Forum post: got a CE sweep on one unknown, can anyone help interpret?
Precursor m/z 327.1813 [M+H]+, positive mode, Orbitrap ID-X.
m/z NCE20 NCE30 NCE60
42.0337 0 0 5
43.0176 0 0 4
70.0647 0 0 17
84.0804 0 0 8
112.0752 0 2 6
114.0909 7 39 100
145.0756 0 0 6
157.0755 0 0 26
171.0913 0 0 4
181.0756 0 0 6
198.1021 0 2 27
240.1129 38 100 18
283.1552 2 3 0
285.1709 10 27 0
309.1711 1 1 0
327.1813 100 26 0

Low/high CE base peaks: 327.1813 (C18H23N4O2+) / 114.0909 (C6H12NO+).
FRAGMENTS	285.1709 C16H21N4O+; 240.1129 C14H14N3O+; 198.1021 C12H12N3+; 114.0909 C6H12NO+; 70.0647 C4H8N+
FORMULA	C18H22N4O2
SMILES	CC(=O)c1c(C)nn2c3ccccc3n(CCN3CCOCC3)c12
NAME	1-[2-methyl-4-(2-morpholin-4-ylethyl)-4H-pyrazolo[1,5-a]benzimidazol-3-yl]ethanone
